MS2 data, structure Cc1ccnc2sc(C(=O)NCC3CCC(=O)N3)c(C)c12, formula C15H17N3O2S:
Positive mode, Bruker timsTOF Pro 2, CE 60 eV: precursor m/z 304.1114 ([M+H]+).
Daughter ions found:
medium, 5-30%: [91.0542, 117.0574, 130.0654]
strong, >30%: [118.0654, 162.0377 [C9H8NS+], 190.0326 [C10H8NOS+]]
